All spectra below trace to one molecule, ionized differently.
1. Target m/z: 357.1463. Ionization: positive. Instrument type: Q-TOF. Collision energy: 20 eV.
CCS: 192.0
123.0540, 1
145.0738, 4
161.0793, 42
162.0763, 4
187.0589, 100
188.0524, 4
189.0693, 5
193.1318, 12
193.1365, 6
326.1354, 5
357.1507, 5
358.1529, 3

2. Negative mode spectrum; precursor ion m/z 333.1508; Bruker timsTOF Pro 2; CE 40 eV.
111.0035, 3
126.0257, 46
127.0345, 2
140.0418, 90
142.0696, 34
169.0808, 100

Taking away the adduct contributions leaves 334.1571 from 357.1463 as [M+Na]+; 334.1581 from 333.1508 as [M-H]-.
What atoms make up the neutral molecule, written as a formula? C15H22N6OS. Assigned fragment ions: from the [M-H]- precursor, 169.0808 C8H13N2S-; 142.0696 C7H12NS-; 140.0418 C6H8N2S-; 126.0257 C5H6N2S-. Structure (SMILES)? CCCc1nc(NC(=O)NCc2nnc3n2CCC3)sc1CC.
